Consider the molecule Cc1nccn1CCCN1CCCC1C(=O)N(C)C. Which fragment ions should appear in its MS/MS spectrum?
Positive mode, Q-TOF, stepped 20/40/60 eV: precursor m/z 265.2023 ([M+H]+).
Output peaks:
82.065|17 = C5H8N+; 110.096|24 = C7H12N+; 126.092|26 = C7H12NO+; 155.118|24 = C8H15N2O+; 183.150|100 = C10H19N2O+; 192.150|12 = C11H18N3+; 265.202|46 = C14H25N4O+
Collision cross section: 157.8
